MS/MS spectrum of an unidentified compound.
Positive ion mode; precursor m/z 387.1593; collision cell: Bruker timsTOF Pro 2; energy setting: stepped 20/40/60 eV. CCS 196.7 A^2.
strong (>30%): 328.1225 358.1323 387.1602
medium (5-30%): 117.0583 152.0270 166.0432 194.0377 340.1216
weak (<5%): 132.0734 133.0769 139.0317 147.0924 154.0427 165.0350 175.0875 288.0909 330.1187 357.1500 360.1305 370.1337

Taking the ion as [M+H]+, the neutral mass is 387.1593 - 1.0073 = 386.1520 Da.
Taking C20H23ClN4O2 from the 112 candidates at 10 ppm (+2.8 ppm error, RDBE 11).
Given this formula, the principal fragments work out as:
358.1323 C19H21ClN3O2+, loss of CH3N
340.1216 C19H19ClN3O+, loss of CH5NO
328.1225 C18H19ClN3O+, loss of C2H5NO
194.0377 C10H9ClNO+, loss of C10H15N3O
166.0432 C9H9ClN+, loss of C11H15N3O2
152.0270 C8H7ClN+, loss of C12H17N3O2
117.0583 C8H7N+, loss of C12H17ClN3O2
Substructure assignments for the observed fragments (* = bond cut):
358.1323 *Cc1c(C2(*)CCOCC2)ncn1CC(=O)N1Cc2cccc(Cl)c2C1
194.0377 *CC(=O)N1Cc2cccc(Cl)c2C1
152.0270 *N1Cc2cccc(Cl)c2C1
117.0583 *c1cccc2c1CN(*)C2
Correct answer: O=C(Cn1cnc2c1CCNC21CCOCC1)N1Cc2cccc(Cl)c2C1 with formula C20H23ClN4O2
